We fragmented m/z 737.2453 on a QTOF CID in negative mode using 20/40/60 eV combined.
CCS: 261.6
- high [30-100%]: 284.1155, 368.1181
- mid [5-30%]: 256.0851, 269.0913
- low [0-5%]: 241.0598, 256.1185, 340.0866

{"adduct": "[2M-H]-", "formula": "C18H19N5O2S", "fragments": "284.1155 C14H14N5O2-, 256.0851 C12H10N5O2-", "rdbe": "12", "groups": "amide, pyridine, thiophene", "smiles": "CN(CC(=O)Nc1ccc2nnc(C3CCC3)n2c1)C(=O)c1cccs1"}
